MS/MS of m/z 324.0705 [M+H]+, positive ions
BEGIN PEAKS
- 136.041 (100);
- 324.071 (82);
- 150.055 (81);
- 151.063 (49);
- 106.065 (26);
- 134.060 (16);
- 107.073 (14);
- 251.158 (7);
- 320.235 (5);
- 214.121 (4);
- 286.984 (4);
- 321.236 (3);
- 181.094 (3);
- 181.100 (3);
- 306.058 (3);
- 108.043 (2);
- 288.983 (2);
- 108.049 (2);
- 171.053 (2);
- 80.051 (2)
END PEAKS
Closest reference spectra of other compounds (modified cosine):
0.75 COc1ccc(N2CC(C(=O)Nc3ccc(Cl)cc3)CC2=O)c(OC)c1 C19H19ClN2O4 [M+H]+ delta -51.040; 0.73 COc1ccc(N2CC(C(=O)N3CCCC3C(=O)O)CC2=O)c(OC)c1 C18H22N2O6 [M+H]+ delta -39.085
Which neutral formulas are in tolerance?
C15H14FNO4S (+1.4 ppm), C10H12ClF6N3 (+2.6 ppm), C13H13F4NO2S (+9.0 ppm); 75 CHNOPSFCl formulas within 10 ppm
Elemental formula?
C15H14FNO4S
Major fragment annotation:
151.063 C8H9NO2+, 150.055 C8H8NO2+, 106.065 C7H8N+
Tentative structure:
Cc1cc(C(=O)O)ccc1NS(=O)(=O)c1cc(F)ccc1C
Which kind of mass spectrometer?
Bruker timsTOF Pro 2
Collision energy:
20 eV
Collision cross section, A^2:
176.9
